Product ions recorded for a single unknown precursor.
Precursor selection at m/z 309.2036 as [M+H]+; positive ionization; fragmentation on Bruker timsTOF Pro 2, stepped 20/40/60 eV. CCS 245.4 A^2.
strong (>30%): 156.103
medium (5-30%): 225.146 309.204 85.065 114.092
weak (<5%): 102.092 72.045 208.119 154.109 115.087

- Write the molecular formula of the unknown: C14H24N6O2
- Can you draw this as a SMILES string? CC(C)CC(=O)NCCC(=O)NC(C)c1nnnn1C1CC1
